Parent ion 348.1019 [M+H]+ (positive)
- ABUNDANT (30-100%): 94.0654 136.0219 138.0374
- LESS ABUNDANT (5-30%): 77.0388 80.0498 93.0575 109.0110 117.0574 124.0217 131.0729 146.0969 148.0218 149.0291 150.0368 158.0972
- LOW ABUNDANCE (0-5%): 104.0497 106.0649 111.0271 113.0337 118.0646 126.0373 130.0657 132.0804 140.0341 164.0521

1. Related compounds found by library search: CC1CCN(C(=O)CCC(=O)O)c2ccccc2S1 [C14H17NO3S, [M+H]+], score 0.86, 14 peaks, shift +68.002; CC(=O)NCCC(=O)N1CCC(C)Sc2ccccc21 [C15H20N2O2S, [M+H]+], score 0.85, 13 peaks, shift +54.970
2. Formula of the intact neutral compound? C16H17N3O4S
3. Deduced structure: CC1CCN(C(=O)CN2C(=O)C(=O)N(C)C2=O)c2ccccc2S1
4. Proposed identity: 1-methyl-3-[2-(2-methyl-2,3,4,5-tetrahydro-1,5-benzothiazepin-5-yl)-2-oxoethyl]imidazolidine-2,4,5-trione
5. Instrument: Bruker timsTOF Pro 2
6. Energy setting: 60 eV
7. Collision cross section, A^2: 173.2
